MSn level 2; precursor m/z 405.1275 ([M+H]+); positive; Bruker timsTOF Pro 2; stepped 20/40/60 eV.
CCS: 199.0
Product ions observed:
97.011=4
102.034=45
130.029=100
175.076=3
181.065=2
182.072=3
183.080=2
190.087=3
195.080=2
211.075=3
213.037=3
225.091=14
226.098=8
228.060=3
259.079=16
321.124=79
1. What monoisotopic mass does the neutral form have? 404.1195
2. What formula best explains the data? C23H20N2O3S
3. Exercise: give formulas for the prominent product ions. 321.124 C19H17N2O3+; 259.079 C15H15O2S+; 228.060 C14H12OS+; 130.029 C8H4NO+; 102.034 C7H4N+; 97.011 C5H5S+
4. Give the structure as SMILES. COc1cc2c(cc1OC)C(c1cccs1)N(C(=O)c1cccc(C#N)c1)CC2
